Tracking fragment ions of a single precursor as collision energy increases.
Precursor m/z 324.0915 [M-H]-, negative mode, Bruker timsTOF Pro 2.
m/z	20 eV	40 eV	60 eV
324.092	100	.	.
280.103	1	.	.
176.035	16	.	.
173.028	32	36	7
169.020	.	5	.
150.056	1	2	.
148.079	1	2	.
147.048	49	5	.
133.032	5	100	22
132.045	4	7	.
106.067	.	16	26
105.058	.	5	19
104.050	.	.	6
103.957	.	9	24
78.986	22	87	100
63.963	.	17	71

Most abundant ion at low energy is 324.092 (C15H18NO5S-); at high energy it is 78.986 (CH3O2S-).
{"fragments": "176.035 C9H6NO3-; 173.028 C7H9O3S-; 147.048 C6H11O2S-; 133.032 C5H9O2S-; 106.067 C7H8N-; 105.058 C7H7N-; 103.957 C2O3S-; 78.986 CH3O2S-", "formula": "C15H19NO5S", "smiles": "Cc1ccc(NC(=O)CS(=O)(=O)C2CCCC2)cc1C(=O)O"}
